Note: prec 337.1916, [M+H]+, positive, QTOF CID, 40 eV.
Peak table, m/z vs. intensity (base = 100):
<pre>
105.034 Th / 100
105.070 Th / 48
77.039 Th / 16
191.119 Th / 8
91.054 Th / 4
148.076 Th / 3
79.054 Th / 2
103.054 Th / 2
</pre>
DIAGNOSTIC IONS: 105.034 = benzoyl; 91.054 = benzyl/tropylium; 77.039 = phenyl
FORMULA: C21H24N2O2
RDBE: 11
SMILES: CC(CC(=O)N1CCN(C(=O)c2ccccc2)CC1)c1ccccc1
NAME: 1-(4-benzoylpiperazin-1-yl)-3-phenylbutan-1-one
